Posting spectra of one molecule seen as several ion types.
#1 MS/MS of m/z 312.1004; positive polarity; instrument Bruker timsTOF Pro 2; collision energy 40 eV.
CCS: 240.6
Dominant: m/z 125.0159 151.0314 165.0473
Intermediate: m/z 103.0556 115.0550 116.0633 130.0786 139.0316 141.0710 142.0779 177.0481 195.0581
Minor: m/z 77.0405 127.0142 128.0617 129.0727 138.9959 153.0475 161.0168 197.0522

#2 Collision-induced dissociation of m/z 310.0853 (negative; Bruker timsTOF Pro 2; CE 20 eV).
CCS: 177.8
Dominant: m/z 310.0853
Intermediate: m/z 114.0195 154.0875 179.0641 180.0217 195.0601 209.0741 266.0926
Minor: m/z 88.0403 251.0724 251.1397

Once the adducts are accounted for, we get 311.0931 from 312.1004 as [M+H]+; 311.0926 from 310.0853 as [M-H]-.
1. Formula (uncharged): C15H18ClNO4
2. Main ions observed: from the [M+H]+ precursor, 165.0473 C10H10Cl+, 151.0314 C9H8Cl+, 139.0316 C8H8Cl+, 130.0786 C10H10+, 125.0159 C7H6Cl+
3. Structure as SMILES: C1(C(=O)N(C)CC(=O)O)(c2ccccc2Cl)CCOCC1
4. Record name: 2-{1-[4-(2-chlorophenyl)oxan-4-yl]-N-methylformamido}acetic acid
